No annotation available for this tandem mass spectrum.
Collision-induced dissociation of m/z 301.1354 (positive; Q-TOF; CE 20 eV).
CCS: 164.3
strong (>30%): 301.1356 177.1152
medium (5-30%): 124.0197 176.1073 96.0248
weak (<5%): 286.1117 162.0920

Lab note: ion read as [M+H]+, so M = 301.1354 - 1.0073 = 300.1281 Da.
35 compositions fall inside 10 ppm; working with C17H17FN2O2 (+2.4 ppm; RDBE 10).
Given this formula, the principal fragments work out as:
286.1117 C16H15FN2O2+, loss of a methyl radical (CH3)
177.1152 C11H15NO+, loss of C6H3FNO
176.1073 C11H14NO+, loss of C6H4FNO
124.0197 C6H3FNO+, loss of C11H15NO
96.0248 C5H3FN+, loss of C12H15NO2
Putative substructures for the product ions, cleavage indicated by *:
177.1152 *N1CCCc2c(C)ccc(OC)c21
176.1073 *N1CCCc2c(C)ccc(OC)c21
124.0197 *C(=O)c1ccc(F)cn1
96.0248 *c1ccc(F)cn1
Conclusion: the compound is COc1ccc(C)c2c1N(C(=O)c1ccc(F)cn1)CCC2, formula C17H17FN2O2.
